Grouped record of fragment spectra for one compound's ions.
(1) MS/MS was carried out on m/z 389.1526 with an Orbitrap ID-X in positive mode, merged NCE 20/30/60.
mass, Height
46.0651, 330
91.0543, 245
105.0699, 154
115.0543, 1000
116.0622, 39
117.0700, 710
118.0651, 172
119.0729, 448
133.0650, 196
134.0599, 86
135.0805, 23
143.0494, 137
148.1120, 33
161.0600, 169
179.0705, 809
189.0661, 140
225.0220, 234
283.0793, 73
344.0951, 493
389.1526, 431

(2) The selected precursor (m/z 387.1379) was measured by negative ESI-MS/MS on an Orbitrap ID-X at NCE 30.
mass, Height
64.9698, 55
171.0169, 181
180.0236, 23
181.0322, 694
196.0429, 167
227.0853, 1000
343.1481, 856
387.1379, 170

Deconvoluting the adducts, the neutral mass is 388.1453 from 389.1526 as [M+H]+, 388.1452 from 387.1379 as [M-H]-.
Give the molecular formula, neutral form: C20H24N2O4S. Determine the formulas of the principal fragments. from the [M-H]- precursor, 343.1481 C19H23N2O2S-; 227.0853 C10H15N2O2S-; 196.0429 C9H10NO2S-; 181.0322 C9H9O2S-; 64.9698 HO2S-. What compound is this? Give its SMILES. c12cc(C(=O)O)cc(S(=O)(=O)NCC(c3ccccc3)N(C)C)c1CCC2.
